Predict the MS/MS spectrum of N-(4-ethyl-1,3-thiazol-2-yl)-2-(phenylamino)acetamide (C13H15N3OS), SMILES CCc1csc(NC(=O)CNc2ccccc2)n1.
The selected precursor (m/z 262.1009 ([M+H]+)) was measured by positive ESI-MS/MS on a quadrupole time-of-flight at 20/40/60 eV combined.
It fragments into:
(129.0486;999) C5H9N2S+,(106.0657;742) C7H8N+,(77.0393;180) C6H5+,(114.0250;135) C4H6N2S+,(262.1015;71) C13H16N3OS+,(79.0549;66) C6H7+,(169.0433;59) C7H9N2OS+,(87.0270;33),(141.0487;31) C6H9N2S+,(102.0376;29)
